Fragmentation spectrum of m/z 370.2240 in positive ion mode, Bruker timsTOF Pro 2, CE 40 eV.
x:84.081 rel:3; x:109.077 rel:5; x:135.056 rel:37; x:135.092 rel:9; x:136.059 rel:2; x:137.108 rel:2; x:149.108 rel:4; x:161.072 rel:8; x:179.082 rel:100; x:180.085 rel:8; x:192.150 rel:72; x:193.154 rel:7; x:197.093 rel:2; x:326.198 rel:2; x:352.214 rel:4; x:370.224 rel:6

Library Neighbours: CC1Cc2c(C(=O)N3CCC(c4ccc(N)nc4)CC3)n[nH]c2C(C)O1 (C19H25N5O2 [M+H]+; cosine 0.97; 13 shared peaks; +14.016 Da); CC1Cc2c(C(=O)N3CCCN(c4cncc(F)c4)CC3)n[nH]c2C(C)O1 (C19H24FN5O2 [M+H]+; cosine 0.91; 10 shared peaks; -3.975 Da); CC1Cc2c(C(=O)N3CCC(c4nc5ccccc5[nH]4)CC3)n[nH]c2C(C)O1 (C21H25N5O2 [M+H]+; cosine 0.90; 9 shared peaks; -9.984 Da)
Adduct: [M+H]+
Candidate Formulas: C11H29FN9O2P (+0.4 ppm), C20H27N5O2 (+0.7 ppm), C20H35NOS2 (+1.9 ppm), C16H33ClFN3O3 (-7.4 ppm), C12H28FN7O5 (+8.5 ppm); 33 CHNOPSFCl formulas within 10 ppm
Formula: C20H27N5O2
Diagnostic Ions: 84.081 = tetrahydropyridinium (piperidine type)
Rdbe: 10
Smiles: Cc1cc(N)ncc1C1CCN(C(=O)c2n[nH]c3c2CC(C)OC3C)CC1
